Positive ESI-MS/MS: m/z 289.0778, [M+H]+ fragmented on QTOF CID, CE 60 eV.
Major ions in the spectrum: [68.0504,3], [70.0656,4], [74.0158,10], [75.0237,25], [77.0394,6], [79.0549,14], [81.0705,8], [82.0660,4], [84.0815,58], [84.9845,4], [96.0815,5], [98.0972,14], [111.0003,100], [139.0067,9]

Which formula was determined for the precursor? C12H18ClN2O2S+. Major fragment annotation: 111.0003 C6H4Cl+, 84.0815 C5H10N+, 75.0237 C6H3+. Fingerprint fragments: 84.0815 = tetrahydropyridinium (piperidine type), 77.0394 = phenyl. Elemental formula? C12H17ClN2O2S. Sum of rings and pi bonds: 5. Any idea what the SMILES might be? O=S(=O)(NCC1CCCCN1)c1ccccc1Cl. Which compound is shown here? 2-chloro-N-[(piperidin-2-yl)methyl]benzene-1-sulfonamide.
